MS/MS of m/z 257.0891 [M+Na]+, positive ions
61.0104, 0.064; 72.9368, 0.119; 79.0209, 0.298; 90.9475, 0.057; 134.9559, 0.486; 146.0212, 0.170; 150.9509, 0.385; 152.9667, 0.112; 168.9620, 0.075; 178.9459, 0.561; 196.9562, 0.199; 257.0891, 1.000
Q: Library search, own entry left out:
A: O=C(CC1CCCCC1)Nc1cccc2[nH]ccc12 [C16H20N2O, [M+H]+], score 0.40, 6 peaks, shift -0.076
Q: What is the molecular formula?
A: C12H14N2O3
Q: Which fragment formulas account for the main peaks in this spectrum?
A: 146.0212 C6H5NNaO2+
Q: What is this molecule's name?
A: 1-(pyridine-2-carbonyl)piperidine-3-carboxylic acid
Q: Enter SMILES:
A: O=C(O)C1CCCN(C(=O)c2ccccn2)C1
Q: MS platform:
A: Orbitrap ID-X
Q: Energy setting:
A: stepped or merged NCE 20/30/60
